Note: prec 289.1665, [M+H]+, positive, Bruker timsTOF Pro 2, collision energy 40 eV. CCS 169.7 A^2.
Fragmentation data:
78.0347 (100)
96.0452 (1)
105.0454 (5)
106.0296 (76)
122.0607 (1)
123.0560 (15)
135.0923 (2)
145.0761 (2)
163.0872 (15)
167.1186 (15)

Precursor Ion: C15H21N4O2+
Formula: C15H20N4O2
Rdbe: 8
Smiles: CC(C)(C)c1nc(C(C)(C)NC(=O)c2ccccn2)no1
